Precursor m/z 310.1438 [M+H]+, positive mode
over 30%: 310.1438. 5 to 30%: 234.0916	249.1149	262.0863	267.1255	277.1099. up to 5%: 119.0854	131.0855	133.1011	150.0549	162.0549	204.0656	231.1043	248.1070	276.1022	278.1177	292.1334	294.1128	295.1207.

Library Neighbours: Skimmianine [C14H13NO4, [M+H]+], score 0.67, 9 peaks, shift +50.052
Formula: C19H19NO3
Precursor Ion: C19H20NO3+
Fragments: 277.1099 C18H15NO2+, 276.1022 C18H14NO2+, 267.1255 C17H17NO2+, 262.0863 C17H12NO2+, 249.1149 C17H15NO+, 234.0916 C16H12NO+, 150.0549 C8H8NO2+
Smiles: c12ccc(OC)cc1[nH]c(O)c(-c1c(C)cc(C)cc1C)c2=O
Instrument: Orbitrap ID-X
Collision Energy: NCE 20/60 merged
